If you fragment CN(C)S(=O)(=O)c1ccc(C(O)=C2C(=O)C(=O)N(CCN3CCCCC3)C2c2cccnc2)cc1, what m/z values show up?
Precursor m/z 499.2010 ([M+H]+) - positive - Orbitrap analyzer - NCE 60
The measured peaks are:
69.070 5 C5H9+
72.044 5 C3H6NO+
84.081 6 C5H10N+
98.096 60 C6H12N+
112.112 50 C7H14N+
148.076 64 C9H10NO+
202.074 6
212.038 100 C9H10NO3S+
